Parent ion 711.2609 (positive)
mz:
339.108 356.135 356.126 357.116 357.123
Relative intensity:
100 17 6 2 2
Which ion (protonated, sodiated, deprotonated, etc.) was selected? [2M+H]+
Formula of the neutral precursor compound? C15H16F3N5O2
Instrument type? Bruker timsTOF Pro 2
CE: 40 eV
CCS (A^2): 275.4
